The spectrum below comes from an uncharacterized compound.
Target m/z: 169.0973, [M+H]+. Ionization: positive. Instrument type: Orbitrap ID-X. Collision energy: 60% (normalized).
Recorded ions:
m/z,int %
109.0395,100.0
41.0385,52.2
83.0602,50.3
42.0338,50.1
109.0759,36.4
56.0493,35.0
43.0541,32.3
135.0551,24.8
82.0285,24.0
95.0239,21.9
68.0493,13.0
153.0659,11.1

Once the [M+H]+ adduct is accounted for, M = 169.0973 - 1.0073 = 168.0900 Da.
Just C8H12N2O2 matches inside 5 ppm; mass error +0.9 ppm, RDBE 4.
Peak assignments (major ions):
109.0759 C6H9N2+, loss of C2H4O2
109.0395 C5H5N2O+, loss of C3H8O
83.0602 C4H7N2+, loss of C4H6O2
43.0541 C3H7+, loss of C5H6N2O2
41.0385 C3H5+, loss of C5H8N2O2
Each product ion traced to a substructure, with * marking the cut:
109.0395 *C(=O)c1cn(C)nc1*
83.0602 *c1cn(C)nc1*
Spectrum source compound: c1c(C(=O)O)c(C(C)C)nn1C, C8H12N2O2.
